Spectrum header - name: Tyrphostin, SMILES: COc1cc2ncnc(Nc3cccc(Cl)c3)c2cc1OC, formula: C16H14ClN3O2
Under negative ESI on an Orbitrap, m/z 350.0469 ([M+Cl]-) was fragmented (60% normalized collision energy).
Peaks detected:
220.0512:10 256.0275:100[C13H7ClN3O-] 268.0278:7[C14H7ClN3O-] 270.0430:17[C14H9ClN3O-] 283.0146:4[C14H6ClN3O2-] 284.0224:73[C14H7ClN3O2-] 298.0379:36[C15H9ClN3O2-] 299.0452:6[C15H10ClN3O2-]
